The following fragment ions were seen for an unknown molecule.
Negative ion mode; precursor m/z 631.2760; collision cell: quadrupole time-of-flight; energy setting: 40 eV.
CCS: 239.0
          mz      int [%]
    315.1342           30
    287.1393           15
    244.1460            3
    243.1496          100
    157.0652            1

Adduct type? [2M-H]-
Key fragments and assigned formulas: 315.1342 C17H19N2O4-; 287.1393 C16H19N2O3-; 243.1496 C15H19N2O-
Annotate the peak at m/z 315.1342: C17H19N2O4-
Which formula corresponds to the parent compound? C17H20N2O4
Groups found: carboxylic acid; amide; benzene ring; piperazine
Suggested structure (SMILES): O=C(O)C(=O)N1CCN(C(=O)Cc2ccc3c(c2)CCC3)CC1
Which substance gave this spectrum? 2-{4-[2-(2,3-dihydro-1H-inden-5-yl)acetyl]piperazin-1-yl}-2-oxoacetic acid
